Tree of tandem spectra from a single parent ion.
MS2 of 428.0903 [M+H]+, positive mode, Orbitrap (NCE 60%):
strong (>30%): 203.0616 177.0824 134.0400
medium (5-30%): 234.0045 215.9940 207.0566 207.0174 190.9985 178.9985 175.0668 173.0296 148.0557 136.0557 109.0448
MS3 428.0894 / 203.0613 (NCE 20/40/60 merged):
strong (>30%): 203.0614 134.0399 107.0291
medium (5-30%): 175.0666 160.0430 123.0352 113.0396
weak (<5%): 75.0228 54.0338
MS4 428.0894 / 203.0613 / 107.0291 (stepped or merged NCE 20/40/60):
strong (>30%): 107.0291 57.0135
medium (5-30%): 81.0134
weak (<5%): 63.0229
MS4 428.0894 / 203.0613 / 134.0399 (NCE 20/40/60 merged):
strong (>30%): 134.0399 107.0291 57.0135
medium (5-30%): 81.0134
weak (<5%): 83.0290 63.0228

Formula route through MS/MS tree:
C21H19FN3O2S2+, minus C10H11NOS2 gives C11H8FN2O+
formula: C21H18FN3O2S2
smiles: C(=O)(NCC(O)c1ccc(-c2cccs2)s1)c1cc(-c2ccc(F)cc2)nn1C
